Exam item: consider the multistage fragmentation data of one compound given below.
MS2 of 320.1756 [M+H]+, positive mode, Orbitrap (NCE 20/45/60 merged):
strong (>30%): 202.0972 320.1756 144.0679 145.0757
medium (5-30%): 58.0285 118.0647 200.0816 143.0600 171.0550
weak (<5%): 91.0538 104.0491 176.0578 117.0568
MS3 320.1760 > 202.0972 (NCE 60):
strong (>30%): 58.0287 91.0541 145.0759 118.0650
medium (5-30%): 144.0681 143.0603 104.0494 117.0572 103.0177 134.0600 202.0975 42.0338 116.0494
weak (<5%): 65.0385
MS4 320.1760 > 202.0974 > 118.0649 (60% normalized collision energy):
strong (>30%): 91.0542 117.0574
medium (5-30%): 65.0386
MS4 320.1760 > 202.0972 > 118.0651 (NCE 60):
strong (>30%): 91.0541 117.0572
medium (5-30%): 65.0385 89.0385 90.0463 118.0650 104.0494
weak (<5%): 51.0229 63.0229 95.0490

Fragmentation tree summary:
C20H22N3O+ -(C9H10)-> C11H12N3O+ -(C3H4N2O)-> C8H8N+
C20H22N3O+ -(C9H10)-> C11H12N3O+ -(C3H4N2O)-> C8H8N+
Question: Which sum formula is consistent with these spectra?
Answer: C20H21N3O
Question: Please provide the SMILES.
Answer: Cc1ccc(C(C)N(C)C(=O)c2ccc(-n3ccnc3)cc2)cc1
